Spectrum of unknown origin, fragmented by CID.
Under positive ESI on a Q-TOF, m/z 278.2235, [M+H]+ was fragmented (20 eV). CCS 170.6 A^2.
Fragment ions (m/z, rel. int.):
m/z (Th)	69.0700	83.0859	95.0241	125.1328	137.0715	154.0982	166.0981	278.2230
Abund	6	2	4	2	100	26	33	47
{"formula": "C16H27N3O", "smiles": "n1(C(C)C)ccc(C(=O)N2CC(C(C)C)C2C(C)C)n1"}
